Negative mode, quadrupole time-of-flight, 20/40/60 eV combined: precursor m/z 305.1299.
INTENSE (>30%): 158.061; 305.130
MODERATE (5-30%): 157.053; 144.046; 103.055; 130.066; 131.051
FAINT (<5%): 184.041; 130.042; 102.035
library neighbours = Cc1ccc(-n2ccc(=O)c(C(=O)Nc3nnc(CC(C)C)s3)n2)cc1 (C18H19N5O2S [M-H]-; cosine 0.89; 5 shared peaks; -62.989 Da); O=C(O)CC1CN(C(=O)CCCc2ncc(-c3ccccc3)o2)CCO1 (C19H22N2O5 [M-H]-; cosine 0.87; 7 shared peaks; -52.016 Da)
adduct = [M-H]-
formula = C19H18N2O2
fragments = 184.041 C11H6NO2-, 158.061 C10H8NO-, 157.053 C10H7NO-, 144.046 C9H6NO-, 131.051 C9H7O-, 130.066 C9H8N-, 130.042 C9H6O-, 103.055 C8H7-
smiles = c1cccc(-c2cc(CC(=O)Nc3ccccc3CC)no2)c1
